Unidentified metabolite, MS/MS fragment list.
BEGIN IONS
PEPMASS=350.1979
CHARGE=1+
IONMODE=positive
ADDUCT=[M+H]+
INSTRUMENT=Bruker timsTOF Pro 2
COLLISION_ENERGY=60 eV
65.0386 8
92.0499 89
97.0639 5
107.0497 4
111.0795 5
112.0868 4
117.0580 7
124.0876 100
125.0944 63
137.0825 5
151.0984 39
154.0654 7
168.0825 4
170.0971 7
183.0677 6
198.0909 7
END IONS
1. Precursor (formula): C20H24N5O+
2. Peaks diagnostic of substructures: 107.0497 = hydroxybenzyl
3. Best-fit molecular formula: C20H23N5O
4. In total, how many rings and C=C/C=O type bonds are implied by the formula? 12
5. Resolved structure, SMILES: CCc1nnc2n1CCN(Cc1ccc(OCc3ccccn3)cc1)C2
